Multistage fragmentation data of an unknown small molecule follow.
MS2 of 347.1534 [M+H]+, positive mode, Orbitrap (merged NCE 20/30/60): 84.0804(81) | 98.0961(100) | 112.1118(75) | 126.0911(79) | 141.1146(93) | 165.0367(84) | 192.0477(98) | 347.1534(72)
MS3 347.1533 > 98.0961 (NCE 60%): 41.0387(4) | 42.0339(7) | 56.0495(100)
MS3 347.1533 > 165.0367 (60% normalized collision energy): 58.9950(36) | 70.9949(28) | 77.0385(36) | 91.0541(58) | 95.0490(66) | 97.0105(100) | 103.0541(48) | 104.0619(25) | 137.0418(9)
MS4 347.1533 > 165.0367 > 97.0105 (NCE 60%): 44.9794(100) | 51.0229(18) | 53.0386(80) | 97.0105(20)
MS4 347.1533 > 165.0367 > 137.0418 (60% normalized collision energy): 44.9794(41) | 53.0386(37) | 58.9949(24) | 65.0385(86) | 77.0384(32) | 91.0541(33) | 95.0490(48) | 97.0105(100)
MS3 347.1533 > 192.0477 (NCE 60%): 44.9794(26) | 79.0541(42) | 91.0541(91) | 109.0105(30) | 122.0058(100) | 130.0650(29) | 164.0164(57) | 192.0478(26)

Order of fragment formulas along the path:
C17H23N4O2S+ -(C11H11N3O2S)-> C6H12N+
Which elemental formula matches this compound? C17H22N4O2S. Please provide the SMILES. CC1CCN(C(=O)Cn2nnc3sc4c(c3c2=O)CCCC4)CC1.
